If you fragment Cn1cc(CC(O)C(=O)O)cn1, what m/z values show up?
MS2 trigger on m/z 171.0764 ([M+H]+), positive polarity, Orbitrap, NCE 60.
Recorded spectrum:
Mid [5-30%] | 56.049 125.071 111.055 97.076 80.049
High [30-100%] | 95.060 68.049 55.041 96.068 83.060 42.034 54.034
